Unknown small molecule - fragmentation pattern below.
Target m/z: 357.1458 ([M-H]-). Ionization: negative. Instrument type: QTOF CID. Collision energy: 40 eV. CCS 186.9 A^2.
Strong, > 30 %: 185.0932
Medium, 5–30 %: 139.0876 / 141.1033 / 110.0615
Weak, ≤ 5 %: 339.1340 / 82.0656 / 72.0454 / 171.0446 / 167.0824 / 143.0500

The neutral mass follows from [M-H]- as 357.1458 + 1.0073 = 358.1531 Da.
My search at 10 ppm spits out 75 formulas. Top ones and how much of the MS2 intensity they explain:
C19H22N2O5 +0.6 ppm, 100%
C12H22N8O3S -1.3 ppm, 100%
C13H23N6O4P +3.5 ppm, 100%
Rather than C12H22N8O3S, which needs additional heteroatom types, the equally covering C19H22N2O5 is selected (+0.6 ppm, RDBE 10).
My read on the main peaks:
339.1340 C19H19N2O4-, loss of water (H2O)
185.0932 C8H13N2O3-, loss of C11H8O2
141.1033 C7H13N2O-, loss of C12H8O4
139.0876 C7H11N2O-, loss of C12H10O4
110.0615 C6H8NO-, loss of C13H13NO4
82.0656 C5H8N-, loss of C14H13NO5
72.0454 C3H6NO-, loss of C16H15NO4
Substructures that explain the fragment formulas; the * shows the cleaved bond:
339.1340 *C(=O)C1CCC(C(=O)NC)CN1C(=O)Cc1coc2ccc(C)cc12
185.0932 *N1CC(C(=O)NC)CCC1C(=O)O
141.1033 *C1CCC(C(=O)NC)CN1*
139.0876 *C1CCC(C(=O)NC)CN1*
It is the C19H22N2O5 compound drawn as CNC(=O)C1CCC(C(=O)O)N(C(=O)Cc2coc3ccc(C)cc23)C1.
